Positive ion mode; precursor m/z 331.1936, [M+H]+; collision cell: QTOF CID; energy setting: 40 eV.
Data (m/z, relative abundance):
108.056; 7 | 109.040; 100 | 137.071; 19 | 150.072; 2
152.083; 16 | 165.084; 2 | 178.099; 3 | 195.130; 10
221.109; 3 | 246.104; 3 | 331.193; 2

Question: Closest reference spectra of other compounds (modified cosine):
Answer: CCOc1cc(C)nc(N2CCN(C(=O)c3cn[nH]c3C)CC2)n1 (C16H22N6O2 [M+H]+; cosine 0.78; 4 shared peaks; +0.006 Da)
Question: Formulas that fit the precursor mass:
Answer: C15H24F2N4O2 (-1.2 ppm), C18H23FN4O (+2.2 ppm), C16H28FN2O2P (-2.8 ppm), C11H20F2N10 (+6.9 ppm), C15H27FN4OS (-8.0 ppm); 29 CHNOPSFCl formulas within 10 ppm
Question: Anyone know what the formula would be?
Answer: C18H23FN4O
Question: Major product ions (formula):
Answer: 152.083 C7H10N3O+; 137.071 C7H9N2O+; 109.040 C5H5N2O+
Question: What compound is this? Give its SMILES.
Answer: CCn1nc(C)cc1C(=O)N1CCN(c2cccc(F)c2)CC1C
